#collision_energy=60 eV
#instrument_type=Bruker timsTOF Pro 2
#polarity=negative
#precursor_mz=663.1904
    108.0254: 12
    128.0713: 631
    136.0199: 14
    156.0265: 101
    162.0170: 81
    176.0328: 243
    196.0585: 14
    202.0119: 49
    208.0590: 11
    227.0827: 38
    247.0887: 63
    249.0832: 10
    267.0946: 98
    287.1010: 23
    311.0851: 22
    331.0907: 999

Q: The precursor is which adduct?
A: [2M-H]-
Q: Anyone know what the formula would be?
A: C14H15F3N2O4
Q: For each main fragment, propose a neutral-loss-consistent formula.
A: 331.0907 C14H14F3N2O4-; 176.0328 C7H5F3NO-; 128.0713 C6H10NO2-
Q: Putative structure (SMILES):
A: O=C(O)C1CCN(C(=O)Cn2cccc(C(F)(F)F)c2=O)CC1
